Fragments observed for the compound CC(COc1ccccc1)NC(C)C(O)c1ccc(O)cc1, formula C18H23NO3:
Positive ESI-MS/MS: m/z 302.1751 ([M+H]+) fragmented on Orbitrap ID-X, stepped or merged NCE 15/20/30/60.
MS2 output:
#MZ	Height %	Annotation
58.0651	8	C3H8N+
77.0385	3	C6H5+
79.0541	16	C6H7+
95.0491	22	C6H7O+
103.0542	3	C8H7+
105.0698	30	C8H9+
107.0492	49	C7H7O+
133.0649	11	C9H9O+
135.0806	27	C9H11O+
149.0837	8	C9H11NO+
150.0915	35	C9H12NO+
152.1072	6	C9H14NO+
190.1229	8	C12H16NO+
284.1646	100	C18H22NO2+
302.1754	6	C18H24NO3+
